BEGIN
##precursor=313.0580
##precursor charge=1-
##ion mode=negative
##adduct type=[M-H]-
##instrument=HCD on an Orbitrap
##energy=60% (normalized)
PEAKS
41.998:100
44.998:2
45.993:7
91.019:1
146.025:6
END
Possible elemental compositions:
C14H10N4O5 (+0.5 ppm), C11H11FN4O6 (-3.1 ppm), C9H16ClF5N2S (+3.1 ppm); 37 CHNOPSFCl formulas within 5 ppm
What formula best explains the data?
C14H10N4O5
What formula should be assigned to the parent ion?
C14H9N4O5-
Major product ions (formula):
45.993 NO2-, 41.998 CNO-
Give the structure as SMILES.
C1C(=O)NC(=O)N1N=Cc1ccc(-c2ccc([N+](=O)[O-])cc2)o1
Common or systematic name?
dantrolene
